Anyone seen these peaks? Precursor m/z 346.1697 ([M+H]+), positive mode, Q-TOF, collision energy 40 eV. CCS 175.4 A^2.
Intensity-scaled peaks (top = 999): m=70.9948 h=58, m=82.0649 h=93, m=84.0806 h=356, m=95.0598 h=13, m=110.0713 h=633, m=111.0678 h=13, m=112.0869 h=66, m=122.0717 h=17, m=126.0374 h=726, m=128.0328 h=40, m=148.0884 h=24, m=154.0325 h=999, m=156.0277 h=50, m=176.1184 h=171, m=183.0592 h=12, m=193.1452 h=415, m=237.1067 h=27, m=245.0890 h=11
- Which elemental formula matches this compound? C17H23N5OS
- Which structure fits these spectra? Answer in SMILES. C1CN(C(=O)Cc2csc(CC)n2)CCC1Nc1ccc(C)nn1
- Any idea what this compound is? 2-(2-ethyl-1,3-thiazol-4-yl)-1-{4-[(6-methylpyridazin-3-yl)amino]piperidin-1-yl}ethan-1-one
